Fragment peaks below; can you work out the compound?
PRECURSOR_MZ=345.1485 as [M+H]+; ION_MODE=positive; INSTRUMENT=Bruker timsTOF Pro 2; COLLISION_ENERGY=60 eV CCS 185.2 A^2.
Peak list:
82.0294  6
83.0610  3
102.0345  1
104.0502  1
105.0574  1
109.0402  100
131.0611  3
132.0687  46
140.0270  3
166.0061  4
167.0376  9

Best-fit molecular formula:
C18H21ClN4O
Which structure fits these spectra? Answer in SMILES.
CCC(CC)n1ncc(C(=O)Nc2ccc(Cl)cc2CC#N)c1C
